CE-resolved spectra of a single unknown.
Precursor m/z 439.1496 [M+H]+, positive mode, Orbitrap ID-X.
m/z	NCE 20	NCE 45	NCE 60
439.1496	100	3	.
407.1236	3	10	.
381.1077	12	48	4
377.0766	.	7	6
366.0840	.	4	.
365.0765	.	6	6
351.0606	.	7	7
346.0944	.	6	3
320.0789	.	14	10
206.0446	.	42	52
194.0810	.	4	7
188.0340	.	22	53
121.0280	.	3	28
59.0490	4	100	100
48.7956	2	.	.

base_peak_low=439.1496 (C23H23N2O7+); base_peak_high=59.0490 (C3H7O+)
formula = C23H22N2O7
smiles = COCCn1c(-c2cc(OC)c(OC)c(OC)c2)nc2oc3ccccc3c(=O)c2c1=O
